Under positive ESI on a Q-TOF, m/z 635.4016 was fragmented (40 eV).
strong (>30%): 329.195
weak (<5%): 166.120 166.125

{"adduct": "[2M+Na]+", "formula": "C16H26N4O2", "precursor_ion": "C32H52N8NaO4+", "fragments": "329.195 C16H26N4NaO2+", "smiles": "CCCC1(CO)CCN(C(=O)Nc2cc(C3CC3)n(C)n2)C1", "name": "N-(5-cyclopropyl-1-methyl-1H-pyrazol-3-yl)-3-(hydroxymethyl)-3-propylpyrrolidine-1-carboxamide"}
